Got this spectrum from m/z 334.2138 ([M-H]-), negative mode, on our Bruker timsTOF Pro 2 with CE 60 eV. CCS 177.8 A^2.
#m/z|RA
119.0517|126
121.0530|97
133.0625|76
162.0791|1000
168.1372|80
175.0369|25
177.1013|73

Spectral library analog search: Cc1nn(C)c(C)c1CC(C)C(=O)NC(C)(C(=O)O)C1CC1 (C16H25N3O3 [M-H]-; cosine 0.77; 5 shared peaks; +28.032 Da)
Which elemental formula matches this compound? C18H29N3O3
Determine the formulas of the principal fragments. 162.0791 C9H10N2O-, 121.0530 C7H7NO-, 119.0517 C8H7O-
Translate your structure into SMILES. Cc1nn(C)c(C)c1CC(C)C(=O)N1CCCC(CCC(=O)O)C1
